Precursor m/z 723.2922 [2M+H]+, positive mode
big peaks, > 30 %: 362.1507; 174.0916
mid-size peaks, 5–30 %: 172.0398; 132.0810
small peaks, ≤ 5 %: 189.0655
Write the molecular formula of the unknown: C21H19N3O3. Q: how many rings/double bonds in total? 14. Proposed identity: N-(1-acetyl-1,2,3,4-tetrahydroquinolin-4-yl)-1-oxo-1,2-dihydroisoquinoline-4-carboxamide. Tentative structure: CC(=O)N1CCC(NC(=O)c2c[nH]c(=O)c3ccccc23)c2ccccc21. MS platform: Bruker timsTOF Pro 2. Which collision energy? 20/40/60 eV combined. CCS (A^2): 248.2.
